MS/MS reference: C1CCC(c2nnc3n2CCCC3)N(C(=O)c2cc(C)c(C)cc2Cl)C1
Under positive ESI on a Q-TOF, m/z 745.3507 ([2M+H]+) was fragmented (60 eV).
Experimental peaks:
m/z: 373.1797; Int: 100 / m/z: 167.0265; Int: 71 / m/z: 290.1056; Int: 50
m/z: 250.0995; Int: 19 / m/z: 124.0863; Int: 11 / m/z: 125.0819; Int: 3
